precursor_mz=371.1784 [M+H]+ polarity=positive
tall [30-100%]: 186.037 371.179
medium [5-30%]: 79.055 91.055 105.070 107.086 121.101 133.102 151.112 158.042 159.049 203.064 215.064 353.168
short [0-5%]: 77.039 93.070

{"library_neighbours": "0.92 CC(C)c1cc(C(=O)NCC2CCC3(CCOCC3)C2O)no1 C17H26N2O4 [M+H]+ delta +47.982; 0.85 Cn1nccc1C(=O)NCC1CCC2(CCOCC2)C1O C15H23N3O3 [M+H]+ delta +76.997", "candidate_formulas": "C18H24F2N2O4 (+1.9 ppm), C16H26F4N2OS (+2.5 ppm), C15H28F2N2O4S (-7.2 ppm), C14H20F2N8O2 (+9.2 ppm); 75 CHNOPSFCl formulas within 10 ppm", "formula": "C18H24F2N2O4", "fragments": "353.168 C18H23F2N2O3+, 186.037 C8H6F2NO2+, 107.086 C8H11+", "smiles": "O=C(NCC1CCC2(CCOCC2)C1O)c1ccnc(OCC(F)F)c1", "instrument": "Bruker timsTOF Pro 2", "collision_energy": "stepped 20/40/60 eV", "ccs": "194.2"}
